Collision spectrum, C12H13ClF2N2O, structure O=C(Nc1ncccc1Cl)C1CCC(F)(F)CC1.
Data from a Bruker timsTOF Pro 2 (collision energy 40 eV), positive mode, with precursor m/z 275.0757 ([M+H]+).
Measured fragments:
129.022	100 (C5H6ClN2+)
99.061	74 (C6H8F+)
79.054	18 (C6H7+)
111.995	6 (C5H3ClN+)
119.067	6 (C6H9F2+)
77.038	6 (C6H5+)
93.045	5 (C5H5N2+)
94.052	3 (C5H6N2+)
CCS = 158.5
